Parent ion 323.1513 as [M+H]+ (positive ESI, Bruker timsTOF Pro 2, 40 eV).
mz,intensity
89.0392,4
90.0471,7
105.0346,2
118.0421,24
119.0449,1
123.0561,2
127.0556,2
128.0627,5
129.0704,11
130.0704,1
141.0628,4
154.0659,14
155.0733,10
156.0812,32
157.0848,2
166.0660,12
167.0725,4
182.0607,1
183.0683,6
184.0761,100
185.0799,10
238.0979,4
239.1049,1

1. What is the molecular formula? C18H18N4O2
2. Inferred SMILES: c1cc(Cn2cccc2)ccc1C(=O)NCc1nc(C)cc(=O)[nH]1
